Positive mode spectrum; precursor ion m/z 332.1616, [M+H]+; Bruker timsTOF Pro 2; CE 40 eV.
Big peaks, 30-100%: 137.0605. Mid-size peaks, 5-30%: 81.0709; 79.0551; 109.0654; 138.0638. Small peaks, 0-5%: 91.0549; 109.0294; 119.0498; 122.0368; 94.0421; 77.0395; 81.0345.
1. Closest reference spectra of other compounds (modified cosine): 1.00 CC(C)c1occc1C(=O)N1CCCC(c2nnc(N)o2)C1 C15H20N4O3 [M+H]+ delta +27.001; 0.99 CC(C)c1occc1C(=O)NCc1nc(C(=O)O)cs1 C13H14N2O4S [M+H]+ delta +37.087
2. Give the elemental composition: C17H21N3O4
3. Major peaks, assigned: 137.0605 C8H9O2+, 109.0654 C7H9O+, 91.0549 C7H7+, 81.0709 C6H9+, 79.0551 C6H7+
4. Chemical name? 1-{1-[2-(propan-2-yl)furan-3-carbonyl]piperidin-4-yl}-1H-pyrazole-4-carboxylic acid
5. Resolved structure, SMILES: CC(C)c1occc1C(=O)N1CCC(n2cc(C(=O)O)cn2)CC1
